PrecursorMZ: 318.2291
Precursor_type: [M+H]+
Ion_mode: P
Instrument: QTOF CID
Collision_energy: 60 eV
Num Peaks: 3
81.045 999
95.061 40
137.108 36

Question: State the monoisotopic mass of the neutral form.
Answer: 317.2216
Question: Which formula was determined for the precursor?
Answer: C17H28N5O+
Question: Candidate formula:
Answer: C17H27N5O
Question: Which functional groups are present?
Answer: secondary amine; pyrazole
Question: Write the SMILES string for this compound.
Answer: CC(C)Cn1cc(CNC2CCCOC2c2cnn(C)c2)cn1
